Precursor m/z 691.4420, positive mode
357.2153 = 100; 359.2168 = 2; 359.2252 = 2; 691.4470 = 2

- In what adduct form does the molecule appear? [2M+Na]+
- What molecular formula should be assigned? C19H30N2O3
- Precursor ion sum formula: C38H60N4NaO6+
- MS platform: Bruker timsTOF Pro 2
- Which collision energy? 20 eV
- CCS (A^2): 263.8
